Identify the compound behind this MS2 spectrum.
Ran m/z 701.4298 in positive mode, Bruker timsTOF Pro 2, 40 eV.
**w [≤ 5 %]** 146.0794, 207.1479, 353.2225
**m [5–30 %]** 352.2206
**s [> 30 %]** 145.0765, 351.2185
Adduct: [2M+H]+
Neutral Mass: 350.2107
Formula: C21H26N4O
Rdbe: 11
Groups: urea; benzene ring; pyrazole
Smiles: c1c(CNC(=O)NC2CC3CC2C2CCCC32)cnn1-c1ccccc1
